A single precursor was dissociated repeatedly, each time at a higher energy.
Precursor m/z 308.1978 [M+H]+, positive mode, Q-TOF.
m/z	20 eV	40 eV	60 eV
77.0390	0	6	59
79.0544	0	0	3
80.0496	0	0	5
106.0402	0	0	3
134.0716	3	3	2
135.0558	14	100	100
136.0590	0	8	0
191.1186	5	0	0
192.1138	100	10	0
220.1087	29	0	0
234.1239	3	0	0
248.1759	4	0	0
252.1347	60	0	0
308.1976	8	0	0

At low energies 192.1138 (C10H14N3O+) dominates the spectrum; 135.0558 (C7H7N2O+) does so at high energies.
{"fragments": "252.1347 C12H18N3O3+, 220.1087 C11H14N3O2+, 192.1138 C10H14N3O+, 135.0558 C7H7N2O+", "formula": "C16H25N3O3", "smiles": "COC(=O)C(C)(C)NC(=O)c1cc(C2CC2)n(C(C)(C)C)n1"}
